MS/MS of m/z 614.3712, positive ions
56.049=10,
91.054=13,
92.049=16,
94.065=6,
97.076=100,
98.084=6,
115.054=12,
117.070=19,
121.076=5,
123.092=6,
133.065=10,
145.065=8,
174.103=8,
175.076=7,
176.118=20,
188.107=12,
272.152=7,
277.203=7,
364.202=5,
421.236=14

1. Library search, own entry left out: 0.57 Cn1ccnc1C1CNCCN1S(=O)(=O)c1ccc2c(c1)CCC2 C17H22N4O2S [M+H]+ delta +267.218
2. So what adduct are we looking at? [M+H]+
3. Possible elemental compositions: C26H56N5O7PS (+0.2 ppm), C25H52FN7O7S (+1.0 ppm), C36H47N5O4 (+1.8 ppm), C30H55ClF3N3O2S (-2.7 ppm), C24H53FN9O4PS (-3.9 ppm); 124 CHNOPSFCl formulas within 5 ppm
4. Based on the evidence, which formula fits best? C36H47N5O4
5. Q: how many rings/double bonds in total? 16
6. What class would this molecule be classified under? Organic acids and derivatives > Carboxylic acids and derivatives > Amino acids, peptides, and analogues
7. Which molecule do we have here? indinavir
8. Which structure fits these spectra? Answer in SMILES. CC(C)(C)NC(=O)C1CN(Cc2cccnc2)CCN1CC(O)CC(Cc1ccccc1)C(=O)NC1c2ccccc2CC1O
9. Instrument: Orbitrap ID-X, MSn scans merged into one pseudo-MS2
10. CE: merged NCE 20/30/40/60
